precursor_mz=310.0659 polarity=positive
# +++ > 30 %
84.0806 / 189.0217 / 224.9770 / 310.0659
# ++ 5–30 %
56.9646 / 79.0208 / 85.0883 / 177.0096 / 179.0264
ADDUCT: [M+H]+
FORMULA: C15H16ClNO2S
PRECURSOR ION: C15H17ClNO2S+
FRAGMENTS: 224.9770 C10H6ClO2S+, 85.0883 C5H11N+, 84.0806 C5H10N+
GROUPS: sulfonamide, benzene ring, piperidine, aryl chloride
SMILES: O=S(=O)(c1ccc(Cl)c2ccccc12)N1CCCCC1
INSTRUMENT: Orbitrap ID-X
COLLISION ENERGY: merged NCE 20/30/60
